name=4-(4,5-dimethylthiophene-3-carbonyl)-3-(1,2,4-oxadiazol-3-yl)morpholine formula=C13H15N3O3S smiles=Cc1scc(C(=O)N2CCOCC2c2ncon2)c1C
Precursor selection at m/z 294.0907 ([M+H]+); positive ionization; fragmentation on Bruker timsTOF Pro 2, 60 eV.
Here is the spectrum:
67.055[0.04],70.995[0.02],77.039[0.13],78.047[0.08],82.996[0.07],85.012[0.04],111.027[0.77],139.022[1.00]
